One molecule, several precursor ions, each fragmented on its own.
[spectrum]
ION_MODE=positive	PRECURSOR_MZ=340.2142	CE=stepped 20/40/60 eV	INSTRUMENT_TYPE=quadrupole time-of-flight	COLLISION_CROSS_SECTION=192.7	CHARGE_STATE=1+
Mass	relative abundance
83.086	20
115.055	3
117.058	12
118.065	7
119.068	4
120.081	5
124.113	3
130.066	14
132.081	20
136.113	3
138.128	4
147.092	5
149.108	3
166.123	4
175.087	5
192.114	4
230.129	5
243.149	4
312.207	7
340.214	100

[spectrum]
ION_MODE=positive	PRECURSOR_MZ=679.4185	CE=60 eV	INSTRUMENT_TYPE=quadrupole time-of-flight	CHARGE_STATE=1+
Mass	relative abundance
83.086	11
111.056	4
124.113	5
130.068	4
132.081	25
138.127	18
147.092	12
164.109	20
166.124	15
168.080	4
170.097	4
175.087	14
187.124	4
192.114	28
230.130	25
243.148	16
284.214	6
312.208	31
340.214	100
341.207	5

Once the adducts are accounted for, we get 339.2069 from 340.2142 as [M+H]+; 339.2056 from 679.4185 as [2M+H]+.
1. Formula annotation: C19H25N5O
2. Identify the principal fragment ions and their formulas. from the [M+H]+ precursor, 132.081 C9H10N+, 130.066 C9H8N+, 118.065 C8H8N+, 117.058 C8H7N+, 83.086 C6H11+
3. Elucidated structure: Cc1c(C(=O)N2CCCC2c2cccnc2)nnn1CC1CCCC1
4. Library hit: 3-{1-[1-(cyclopentylmethyl)-5-methyl-1H-1,2,3-triazole-4-carbonyl]pyrrolidin-2-yl}pyridine
